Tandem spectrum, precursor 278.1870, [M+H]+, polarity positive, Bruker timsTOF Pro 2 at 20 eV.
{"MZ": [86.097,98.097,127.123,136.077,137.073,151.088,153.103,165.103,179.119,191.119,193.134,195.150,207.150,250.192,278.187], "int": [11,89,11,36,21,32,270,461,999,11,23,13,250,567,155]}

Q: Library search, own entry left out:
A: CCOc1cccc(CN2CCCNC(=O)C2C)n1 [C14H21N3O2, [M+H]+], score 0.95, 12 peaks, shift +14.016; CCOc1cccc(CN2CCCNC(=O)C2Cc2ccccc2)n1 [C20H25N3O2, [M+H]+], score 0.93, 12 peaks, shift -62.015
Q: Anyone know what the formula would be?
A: C15H23N3O2
Q: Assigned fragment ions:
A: 250.192 C14H24N3O+, 207.150 C12H19N2O+, 179.119 C10H15N2O+, 165.103 C9H13N2O+, 153.103 C8H13N2O+, 151.088 C8H11N2O+, 136.077 C8H10NO+, 98.097 C6H12N+
Q: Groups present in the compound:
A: lactam, tertiary amine, pyridine
Q: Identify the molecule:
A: (3S)-4-[(6-ethoxypyridin-2-yl)methyl]-3-ethyl-1,4-diazepan-2-one
Q: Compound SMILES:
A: CCOc1cccc(CN2CCCNC(=O)C2CC)n1
